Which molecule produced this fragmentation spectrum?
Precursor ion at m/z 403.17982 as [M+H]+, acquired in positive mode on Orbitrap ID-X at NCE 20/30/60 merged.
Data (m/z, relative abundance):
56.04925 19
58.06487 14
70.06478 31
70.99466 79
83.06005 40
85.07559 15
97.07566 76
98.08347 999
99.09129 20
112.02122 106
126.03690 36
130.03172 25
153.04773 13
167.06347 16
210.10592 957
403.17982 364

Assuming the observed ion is [M+H]+, M is 403.17982 - 1.0073 = 402.1725 Da.
Taking C20H26N4O3S from the 58 candidates at 5 ppm (0.0 ppm error, RDBE 10).
Formulas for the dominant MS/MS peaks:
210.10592 C10H16N3S+, loss of C10H11NO3
112.02122 C5H6NS+, loss of C15H21N3O3
98.08347 C5H10N2+, loss of C15H17N2O3S
97.07566 C5H9N2+, loss of C15H18N2O3S
83.06005 C4H7N2+, loss of C16H20N2O3S
Structural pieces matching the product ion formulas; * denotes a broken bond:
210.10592 *CN1CCN(Cc2csc(C)n2)CC1
112.02122 *Cc1csc(C)n1
83.06005 *N1CCN(*)CC1
Structure: CCOC(=O)c1ccccc1NC(=O)CN1CCN(Cc2csc(C)n2)CC1 (C20H26N4O3S).
